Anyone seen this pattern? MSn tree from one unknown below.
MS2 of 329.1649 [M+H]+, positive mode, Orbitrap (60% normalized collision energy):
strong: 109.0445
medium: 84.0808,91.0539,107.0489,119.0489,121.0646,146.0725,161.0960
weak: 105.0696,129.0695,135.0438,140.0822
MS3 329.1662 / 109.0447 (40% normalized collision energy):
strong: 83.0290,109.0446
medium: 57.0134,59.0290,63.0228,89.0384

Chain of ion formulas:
C19H22FN2O2+, minus C12H16N2O2 gives C7H6F+
Q: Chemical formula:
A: C19H21FN2O2
Q: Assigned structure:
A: COc1ccc(C2CCN(C(=O)NCc3ccc(F)cc3)C2)cc1
